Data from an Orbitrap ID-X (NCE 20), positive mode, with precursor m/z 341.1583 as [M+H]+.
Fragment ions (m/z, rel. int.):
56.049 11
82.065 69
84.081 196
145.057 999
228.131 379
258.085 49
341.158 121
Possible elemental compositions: C16H19F3N4O (-0.2 ppm), C14H16N10O (+0.5 ppm), C11H17FN10O2 (-2.9 ppm), C17H24O7 (-3.5 ppm), C13H29ClN4S2 (-3.5 ppm); 26 CHNOPSFCl formulas within 5 ppm. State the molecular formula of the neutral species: C16H19F3N4O. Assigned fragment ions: 228.131 C11H16F2N3+; 145.057 C6H7F2N2+; 84.081 C5H10N+. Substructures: tertiary amine; pyridine; piperidine; pyrazole; aryl fluoride. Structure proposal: Fc1cccnc1OC1CCN(Cc2cnn(CC(F)F)c2)CC1. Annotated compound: 2-[(1-{[1-(2,2-difluoroethyl)-1H-pyrazol-4-yl]methyl}piperidin-4-yl)oxy]-3-fluoropyridine.
